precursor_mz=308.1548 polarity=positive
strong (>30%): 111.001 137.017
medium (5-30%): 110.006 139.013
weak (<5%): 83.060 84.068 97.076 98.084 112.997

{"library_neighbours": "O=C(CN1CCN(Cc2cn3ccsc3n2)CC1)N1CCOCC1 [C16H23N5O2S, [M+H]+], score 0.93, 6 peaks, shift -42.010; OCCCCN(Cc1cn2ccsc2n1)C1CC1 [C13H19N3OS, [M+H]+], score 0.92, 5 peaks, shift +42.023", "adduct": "[M+H]+", "formula": "C14H21N5OS", "smiles": "CCNC(=O)CN1CCN(Cc2cn3ccsc3n2)CC1", "instrument": "Bruker timsTOF Pro 2", "collision_energy": "60 eV", "ccs": "172.9"}
